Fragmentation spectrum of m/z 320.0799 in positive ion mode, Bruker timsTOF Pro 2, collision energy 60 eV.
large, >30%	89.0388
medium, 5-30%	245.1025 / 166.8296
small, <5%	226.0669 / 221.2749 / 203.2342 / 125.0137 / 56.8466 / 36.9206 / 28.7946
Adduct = [M+H]+
Candidate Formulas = C15H14ClN3O3 (+0.8 ppm), C16H9F4N3 (-2.0 ppm), C10H20ClF2N3S2 (-9.1 ppm); 67 CHNOPSFCl formulas within 10 ppm
Formula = C15H14ClN3O3
Precursor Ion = C15H15ClN3O3+
Smiles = O=C(NC1CCCOc2cc(Cl)ccc21)c1ccc(=O)[nH]n1
Name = N-(8-chloro-2,3,4,5-tetrahydro-1-benzoxepin-5-yl)-6-oxo-1,6-dihydropyridazine-3-carboxamide
